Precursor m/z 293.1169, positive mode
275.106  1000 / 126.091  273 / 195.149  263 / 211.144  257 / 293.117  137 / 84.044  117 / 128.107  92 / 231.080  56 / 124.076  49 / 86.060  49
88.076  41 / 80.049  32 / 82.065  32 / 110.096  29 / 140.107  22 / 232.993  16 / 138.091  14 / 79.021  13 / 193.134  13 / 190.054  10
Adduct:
[M+H]+
Provide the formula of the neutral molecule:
C11H20N2O5S
Fragment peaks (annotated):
275.106 C11H19N2O4S+; 231.080 C9H15N2O3S+; 128.107 C7H14NO+; 126.091 C7H12NO+; 124.076 C7H10NO+; 88.076 C4H10NO+; 86.060 C4H8NO+; 84.044 C4H6NO+
Which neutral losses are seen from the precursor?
H2O (water) to 275.106
Any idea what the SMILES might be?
O=C(O)CCC1CCN(S(=O)(=O)N2CCOCC2)C1
Instrument:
Orbitrap ID-X
Energy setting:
20% (normalized)
